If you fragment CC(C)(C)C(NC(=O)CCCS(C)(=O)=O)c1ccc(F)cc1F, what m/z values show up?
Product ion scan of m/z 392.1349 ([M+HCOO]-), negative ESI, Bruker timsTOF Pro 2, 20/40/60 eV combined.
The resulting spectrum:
346.130:100[C16H22F2NO3S-] 326.124:51 93.003:15[C2H5O2S-] 78.986:14[CH3O2S-] 306.118:7 146.028:7[C5H8NO2S-] 246.131:4 220.115:4 144.013:2[C5H6NO2S-]
